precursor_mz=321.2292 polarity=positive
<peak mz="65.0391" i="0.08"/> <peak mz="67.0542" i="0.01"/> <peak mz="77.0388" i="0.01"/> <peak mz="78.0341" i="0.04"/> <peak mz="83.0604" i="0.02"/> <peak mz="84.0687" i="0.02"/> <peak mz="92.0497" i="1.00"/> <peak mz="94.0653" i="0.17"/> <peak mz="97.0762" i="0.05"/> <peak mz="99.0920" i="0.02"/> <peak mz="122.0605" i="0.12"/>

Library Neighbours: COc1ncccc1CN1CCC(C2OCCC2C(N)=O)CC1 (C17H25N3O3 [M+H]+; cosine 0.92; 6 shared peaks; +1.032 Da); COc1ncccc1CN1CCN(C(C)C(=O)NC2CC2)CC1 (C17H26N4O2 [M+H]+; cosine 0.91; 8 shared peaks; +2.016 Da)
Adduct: [M+H]+
Neutral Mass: 320.2212
Formula: C17H28N4O2
Precursor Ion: C17H29N4O2+
Smiles: CCC(C)NC(=O)CN1CCN(Cc2cccnc2OC)CC1
Instrument: Bruker timsTOF Pro 2
Collision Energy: 60 eV
Ccs: 178.5
